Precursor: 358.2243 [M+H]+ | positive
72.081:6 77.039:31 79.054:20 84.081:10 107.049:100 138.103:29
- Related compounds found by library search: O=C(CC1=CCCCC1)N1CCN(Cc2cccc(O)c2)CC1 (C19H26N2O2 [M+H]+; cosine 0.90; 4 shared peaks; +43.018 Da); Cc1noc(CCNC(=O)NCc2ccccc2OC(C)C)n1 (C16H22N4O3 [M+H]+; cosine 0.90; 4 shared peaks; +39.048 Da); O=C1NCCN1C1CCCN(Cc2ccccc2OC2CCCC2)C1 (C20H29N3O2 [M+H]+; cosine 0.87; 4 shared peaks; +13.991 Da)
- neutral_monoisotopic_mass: 357.2165
- Formulas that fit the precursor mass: C19H27N5O2 (+1.5 ppm), C17H26F3N5 (+8.4 ppm), C24H27N3 (-9.7 ppm); 30 CHNOPSFCl formulas within 10 ppm
- Empirical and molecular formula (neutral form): C19H27N5O2
- Assign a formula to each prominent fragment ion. 138.103 C7H12N3+; 107.049 C7H7O+; 84.081 C5H10N+; 79.054 C6H7+; 77.039 C6H5+; 72.081 C4H10N+
- 2D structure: c1(CNC(=O)N2Cc3ccccc3OC(C)(C)C2)n[nH]c(C(C)(C)C)n1
- Instrument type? Bruker timsTOF Pro 2
- Which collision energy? 60 eV
- Collision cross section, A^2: 188.3
